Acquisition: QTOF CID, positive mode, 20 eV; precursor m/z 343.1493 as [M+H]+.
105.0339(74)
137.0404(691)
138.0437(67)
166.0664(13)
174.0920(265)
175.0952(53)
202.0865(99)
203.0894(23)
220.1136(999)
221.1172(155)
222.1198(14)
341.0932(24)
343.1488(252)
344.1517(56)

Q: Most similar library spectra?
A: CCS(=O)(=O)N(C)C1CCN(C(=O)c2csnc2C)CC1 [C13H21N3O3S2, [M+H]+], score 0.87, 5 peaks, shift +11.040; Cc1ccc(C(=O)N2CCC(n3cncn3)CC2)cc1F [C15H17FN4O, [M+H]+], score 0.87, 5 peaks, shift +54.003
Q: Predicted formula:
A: C16H23FN2O3S
Q: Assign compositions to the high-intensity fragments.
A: 220.1136 C13H15FNO+, 137.0404 C8H6FO+, 105.0339 C7H5O+
Q: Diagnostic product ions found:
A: 105.0339 = benzoyl
Q: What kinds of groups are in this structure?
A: amide; sulfonamide; benzene ring; piperidine; aryl fluoride
Q: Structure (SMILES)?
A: CCN(C1CCN(C(=O)c2cc(C)ccc2F)CC1)S(C)(=O)=O
Q: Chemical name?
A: N-ethyl-N-[1-(2-fluoro-5-methylbenzoyl)piperidin-4-yl]methanesulfonamide
